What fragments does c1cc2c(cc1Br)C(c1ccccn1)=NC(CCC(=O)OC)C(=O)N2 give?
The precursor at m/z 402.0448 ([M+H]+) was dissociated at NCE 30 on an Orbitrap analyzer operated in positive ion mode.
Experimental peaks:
strong (>30%): 312.9975 342.0239 370.0189
medium (5-30%): 80.0493 291.1006 324.9973
weak (<5%): 259.9943 286.9816 290.9765 297.0027 340.9922 352.0084
